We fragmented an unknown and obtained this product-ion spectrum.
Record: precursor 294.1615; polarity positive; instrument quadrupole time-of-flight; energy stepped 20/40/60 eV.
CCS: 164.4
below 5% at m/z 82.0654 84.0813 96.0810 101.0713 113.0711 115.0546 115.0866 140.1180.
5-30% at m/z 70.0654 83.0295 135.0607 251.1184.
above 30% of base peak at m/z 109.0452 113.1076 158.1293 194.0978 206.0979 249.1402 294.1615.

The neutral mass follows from [M+H]+ as 294.1615 - 1.0073 = 293.1542 Da.
Within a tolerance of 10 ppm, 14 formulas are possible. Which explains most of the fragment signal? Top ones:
C15H20FN3O2 +0.9 ppm, 99%
C8H20FN9S -1.4 ppm, 42%
C8H17F2N9O +6.2 ppm, 87%
C10H23N5O3S +7.0 ppm, 58%
C13H19F4N3 +9.3 ppm, 42%
Fragments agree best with C15H20FN3O2, which has 7 rings plus double bonds and a +0.9 ppm error.
Product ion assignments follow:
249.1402 C14H18FN2O+, loss of formamide (or NH3 + CO) (CH3NO)
206.0979 C12H13FNO+, loss of C3H8N2O
158.1293 C7H16N3O+, loss of C8H5FO
113.1076 C6H13N2+, loss of C9H8FNO2
109.0452 C7H6F+, loss of C8H15N3O2; fluorobenzyl
Fragment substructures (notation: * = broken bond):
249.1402 *CN1CCCN(C(=O)Cc2ccc(F)cc2)CC1
158.1293 *N1CCCN(CC(N)=O)CC1
113.1076 *CN1CCCN(*)CC1
109.0452 *Cc1ccc(F)cc1
Answer: C15H20FN3O2, NC(=O)CN1CCCN(C(=O)Cc2ccc(F)cc2)CC1
